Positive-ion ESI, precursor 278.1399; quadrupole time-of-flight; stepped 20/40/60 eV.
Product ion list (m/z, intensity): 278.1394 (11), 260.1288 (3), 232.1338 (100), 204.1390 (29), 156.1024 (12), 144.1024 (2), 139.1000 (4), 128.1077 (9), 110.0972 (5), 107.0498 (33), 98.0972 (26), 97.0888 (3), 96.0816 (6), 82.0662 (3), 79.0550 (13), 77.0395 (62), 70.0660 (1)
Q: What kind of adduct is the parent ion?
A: [M+H]+
Q: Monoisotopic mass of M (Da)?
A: 277.1314
Q: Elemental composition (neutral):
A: C15H19NO4
Q: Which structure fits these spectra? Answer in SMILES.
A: CC1CCCN(C(=O)COc2ccccc2)C1C(=O)O
